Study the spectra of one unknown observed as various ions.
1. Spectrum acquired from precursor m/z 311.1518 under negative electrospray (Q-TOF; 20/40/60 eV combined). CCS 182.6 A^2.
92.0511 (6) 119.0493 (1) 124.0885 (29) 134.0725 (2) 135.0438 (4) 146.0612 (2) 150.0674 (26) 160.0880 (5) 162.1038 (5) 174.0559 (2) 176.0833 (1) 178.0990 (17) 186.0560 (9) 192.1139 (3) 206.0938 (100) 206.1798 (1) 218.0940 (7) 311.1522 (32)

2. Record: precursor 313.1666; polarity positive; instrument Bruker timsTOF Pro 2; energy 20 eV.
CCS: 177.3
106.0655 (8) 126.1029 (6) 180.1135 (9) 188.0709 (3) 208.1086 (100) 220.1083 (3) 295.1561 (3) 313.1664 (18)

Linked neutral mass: 312.1591 from 311.1518 as [M-H]-, 312.1593 from 313.1666 as [M+H]+
Formula: C17H20N4O2
Fragments: from the [M-H]- precursor, 206.0938 C10H12N3O2-, 186.0560 C11H8NO2-, 178.0990 C9H12N3O-, 150.0674 C7H8N3O-, 124.0885 C6H10N3-
Smiles: CCc1[nH]nc(NC(=O)C2CC(=O)N(c3ccccc3)C2)c1C
